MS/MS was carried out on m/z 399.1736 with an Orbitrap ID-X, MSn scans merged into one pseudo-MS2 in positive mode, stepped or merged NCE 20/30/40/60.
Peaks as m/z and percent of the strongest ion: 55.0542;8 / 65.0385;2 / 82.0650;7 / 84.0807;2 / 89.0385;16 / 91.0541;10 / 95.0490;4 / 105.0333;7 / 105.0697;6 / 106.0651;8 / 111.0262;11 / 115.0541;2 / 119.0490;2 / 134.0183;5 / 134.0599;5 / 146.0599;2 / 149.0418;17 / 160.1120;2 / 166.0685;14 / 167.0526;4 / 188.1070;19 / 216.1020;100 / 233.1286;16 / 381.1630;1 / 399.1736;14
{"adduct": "[M+H]+", "precursor_ion": "C22H27N2O3S+", "fragments": "233.1286 C13H17N2O2+, 216.1020 C13H14NO2+, 188.1070 C12H14NO+, 149.0418 C9H9S+, 89.0385 C7H5+", "formula": "C22H26N2O3S", "smiles": "CC1(CNC(=O)c2ccc(CN3CCCCC3=O)cc2)OCCc2sccc21", "name": "N-({4-methyl-4H,6H,7H-thieno[3,2-c]pyran-4-yl}methyl)-4-[(2-oxopiperidin-1-yl)methyl]benzamide"}
